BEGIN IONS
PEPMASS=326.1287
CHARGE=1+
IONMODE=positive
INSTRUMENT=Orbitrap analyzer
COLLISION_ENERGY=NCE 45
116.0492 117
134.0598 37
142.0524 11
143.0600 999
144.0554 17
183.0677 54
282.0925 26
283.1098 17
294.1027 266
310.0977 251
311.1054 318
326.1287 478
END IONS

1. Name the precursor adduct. [M+H]+
2. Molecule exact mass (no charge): 325.1215
3. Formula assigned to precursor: C21H16N3O+
4. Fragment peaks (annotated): 311.1054 C20H13N3O+, 310.0977 C20H12N3O+, 294.1027 C20H12N3+
5. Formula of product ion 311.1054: C20H13N3O+
6. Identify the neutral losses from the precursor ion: CH3 (a methyl radical) to 311.1054; CH4O (methanol) to 294.1027
7. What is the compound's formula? C21H15N3O
8. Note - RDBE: 16
9. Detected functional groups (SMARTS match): methoxy, benzene ring, pyridine
10. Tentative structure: COc1ccc2ccccc2c1-c1nnc2ccc3ccccc3n12
